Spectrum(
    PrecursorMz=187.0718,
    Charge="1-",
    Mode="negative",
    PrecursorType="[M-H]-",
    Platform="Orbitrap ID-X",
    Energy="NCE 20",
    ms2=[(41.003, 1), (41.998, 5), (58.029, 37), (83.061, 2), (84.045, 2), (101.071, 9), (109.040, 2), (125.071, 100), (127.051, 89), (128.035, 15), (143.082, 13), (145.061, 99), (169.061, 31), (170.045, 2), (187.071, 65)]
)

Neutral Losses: C2H2O (ketene) to 145.061
Formula: C7H12N2O4
Np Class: Amino acids and Peptides; Small peptides; Dipeptides
Smiles: O=C(O)C(CCC(N)=O)NC(C)=O
Name: N-Acetyl-L-glutamine
